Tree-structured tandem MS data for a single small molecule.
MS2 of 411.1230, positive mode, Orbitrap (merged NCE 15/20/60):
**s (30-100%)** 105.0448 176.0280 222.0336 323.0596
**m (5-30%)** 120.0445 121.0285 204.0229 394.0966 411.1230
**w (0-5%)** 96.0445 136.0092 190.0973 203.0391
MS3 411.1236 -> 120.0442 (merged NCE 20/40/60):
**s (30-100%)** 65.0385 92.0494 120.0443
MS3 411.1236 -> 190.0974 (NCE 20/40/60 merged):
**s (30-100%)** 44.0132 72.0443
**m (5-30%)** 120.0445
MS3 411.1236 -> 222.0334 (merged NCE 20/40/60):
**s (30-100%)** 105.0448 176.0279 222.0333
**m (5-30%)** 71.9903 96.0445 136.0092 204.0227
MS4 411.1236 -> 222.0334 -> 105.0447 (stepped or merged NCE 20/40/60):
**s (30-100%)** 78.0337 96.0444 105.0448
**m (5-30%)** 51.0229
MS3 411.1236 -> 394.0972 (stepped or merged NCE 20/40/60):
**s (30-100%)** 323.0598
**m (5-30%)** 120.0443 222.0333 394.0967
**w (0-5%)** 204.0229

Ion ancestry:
C19H19N6O3S+ -(C12H13N5O2S)-> C7H6NO+
C19H19N6O3S+ -(C9H7N3O2S)-> C10H12N3O+
C19H19N6O3S+ -(H3N)-> C19H16N5O3S+
{"adduct": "[M+H]+", "formula": "C19H18N6O3S", "smiles": "NC(=O)CCNC(=O)c1ccc(NC(=O)c2csc(Nc3ccccn3)n2)cc1"}
